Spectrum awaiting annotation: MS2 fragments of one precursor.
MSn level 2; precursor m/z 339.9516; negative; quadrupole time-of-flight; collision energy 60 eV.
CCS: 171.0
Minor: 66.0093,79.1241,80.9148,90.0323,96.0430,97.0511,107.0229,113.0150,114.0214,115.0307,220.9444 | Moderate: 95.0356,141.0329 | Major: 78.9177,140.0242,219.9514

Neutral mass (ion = [M-H]-): 339.9516 + 1.0073 = 340.9589 Da.
The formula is C10H8BrN5O2S (+2.0 ppm, RDBE 9).
Reading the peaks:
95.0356 C3H3N4-, loss of C7H4BrNO2S
78.9177 Br-, loss of C10H7N5O2S; bromide
66.0093 C2N3-, loss of C8H7BrN2O2S
Substructure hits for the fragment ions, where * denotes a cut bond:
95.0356 *Nc1ncnn1C
66.0093 *c1ncnn1*
Formula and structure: C10H8BrN5O2S; c1(C#N)c(Br)cccc1S(=O)(=O)Nc1ncnn1C
